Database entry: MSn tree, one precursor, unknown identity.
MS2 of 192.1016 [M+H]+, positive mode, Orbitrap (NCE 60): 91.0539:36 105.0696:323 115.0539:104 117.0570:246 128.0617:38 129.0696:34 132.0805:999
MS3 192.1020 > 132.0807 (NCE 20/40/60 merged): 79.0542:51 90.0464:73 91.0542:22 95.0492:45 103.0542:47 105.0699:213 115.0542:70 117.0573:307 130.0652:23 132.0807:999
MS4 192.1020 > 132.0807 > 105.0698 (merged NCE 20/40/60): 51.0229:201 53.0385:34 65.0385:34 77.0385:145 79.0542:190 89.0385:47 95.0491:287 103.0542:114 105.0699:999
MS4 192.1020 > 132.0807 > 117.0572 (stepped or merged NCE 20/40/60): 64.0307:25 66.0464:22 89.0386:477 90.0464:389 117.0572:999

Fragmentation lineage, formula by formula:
C11H14NO2+ -(C2H4O2)-> C9H10N+ -(CHN)-> C8H9+
C11H14NO2+ -(C2H4O2)-> C9H10N+ -(CH3)-> C8H7N+
{"formula": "C11H13NO2", "smiles": "c1ccc2c(c1)C(CC(=O)O)NCC2"}
